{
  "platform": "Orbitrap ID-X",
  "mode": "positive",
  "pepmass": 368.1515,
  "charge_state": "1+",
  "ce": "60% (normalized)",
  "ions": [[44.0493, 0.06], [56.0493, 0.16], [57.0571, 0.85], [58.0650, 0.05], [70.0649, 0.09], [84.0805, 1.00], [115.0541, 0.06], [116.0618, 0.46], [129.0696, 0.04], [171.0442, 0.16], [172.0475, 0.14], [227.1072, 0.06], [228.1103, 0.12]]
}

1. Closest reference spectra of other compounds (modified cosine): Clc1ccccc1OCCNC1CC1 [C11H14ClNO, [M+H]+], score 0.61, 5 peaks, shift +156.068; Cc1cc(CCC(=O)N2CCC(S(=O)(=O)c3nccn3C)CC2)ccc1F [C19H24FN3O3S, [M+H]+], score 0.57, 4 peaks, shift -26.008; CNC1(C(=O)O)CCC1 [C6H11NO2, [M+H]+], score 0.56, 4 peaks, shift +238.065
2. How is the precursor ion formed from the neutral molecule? [M+H]+
3. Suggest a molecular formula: C21H22ClN3O
4. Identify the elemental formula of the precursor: C21H23ClN3O+
5. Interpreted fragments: 116.0618 C9H8+; 115.0541 C9H7+; 84.0805 C5H10N+; 70.0649 C4H8N+; 58.0650 C3H8N+; 57.0571 C3H7N+; 56.0493 C3H6N+; 44.0493 C2H6N+
6. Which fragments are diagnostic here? 84.0805 = tetrahydropyridinium (piperidine type)
7. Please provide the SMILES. c1ccc2c(c1)CC(N1CCCC(N)C1)C2Oc1ccc(C#N)cc1Cl
